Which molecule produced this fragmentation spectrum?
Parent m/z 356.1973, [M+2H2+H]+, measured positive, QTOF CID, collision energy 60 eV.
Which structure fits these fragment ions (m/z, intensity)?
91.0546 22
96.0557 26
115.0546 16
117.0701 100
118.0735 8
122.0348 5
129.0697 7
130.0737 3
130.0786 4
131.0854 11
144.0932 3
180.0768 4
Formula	C20H21N3O3
Smiles	CCCc1ccc(-c2cc(NC(=O)c3occ4c3CCOC4)[nH]n2)cc1
